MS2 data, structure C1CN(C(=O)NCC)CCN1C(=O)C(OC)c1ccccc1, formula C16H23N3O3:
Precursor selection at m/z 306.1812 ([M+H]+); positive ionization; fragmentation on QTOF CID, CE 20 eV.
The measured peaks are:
85.077 | 34 / 175.124 | 117 / 203.119 | 999 / 229.098 | 40 / 246.161 | 932 / 274.156 | 324
Ion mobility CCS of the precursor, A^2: 171.2
